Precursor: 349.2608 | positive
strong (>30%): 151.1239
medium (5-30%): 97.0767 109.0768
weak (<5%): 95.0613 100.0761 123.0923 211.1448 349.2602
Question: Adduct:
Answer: [M+H]+
Question: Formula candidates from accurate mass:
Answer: C18H37ClN2O2 (-2.4 ppm), C19H32N4O2 (+2.9 ppm), C19H40OS2 (+4.2 ppm), C14H33ClN8 (+5.3 ppm); 13 CHNOPSFCl formulas within 10 ppm
Question: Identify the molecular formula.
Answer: C19H32N4O2
Question: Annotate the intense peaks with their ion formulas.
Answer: 151.1239 C9H15N2+, 109.0768 C6H9N2+, 97.0767 C5H9N2+
Question: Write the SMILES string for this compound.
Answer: Cn1cc(CN2CCCCC2C(=O)N2CCOCC2)c(C(C)(C)C)n1
Question: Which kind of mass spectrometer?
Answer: Bruker timsTOF Pro 2
Question: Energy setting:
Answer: stepped 20/40/60 eV
Question: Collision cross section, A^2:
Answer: 189.3
